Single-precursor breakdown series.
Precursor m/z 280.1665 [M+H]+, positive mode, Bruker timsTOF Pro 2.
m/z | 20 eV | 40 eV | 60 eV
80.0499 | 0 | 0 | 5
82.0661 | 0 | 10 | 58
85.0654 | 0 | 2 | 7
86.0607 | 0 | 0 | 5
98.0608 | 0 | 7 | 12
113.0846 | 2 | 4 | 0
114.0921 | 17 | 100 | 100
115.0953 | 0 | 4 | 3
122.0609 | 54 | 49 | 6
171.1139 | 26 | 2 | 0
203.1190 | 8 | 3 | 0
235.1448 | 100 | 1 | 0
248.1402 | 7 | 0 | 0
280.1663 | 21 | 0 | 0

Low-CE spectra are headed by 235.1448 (C13H19N2O2+); high-CE spectra are headed by 114.0921 (C6H12NO+).
Note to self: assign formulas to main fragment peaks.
235.1448 C13H19N2O2+; 171.1139 C8H15N2O2+; 122.0609 C7H8NO+; 114.0921 C6H12NO+; 98.0608 C5H8NO+; 82.0661 C5H8N+
Chemical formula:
C14H21N3O3
Suggested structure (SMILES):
COCC1(C(N)=O)CCCN1Cc1ncc(C2CC2)o1
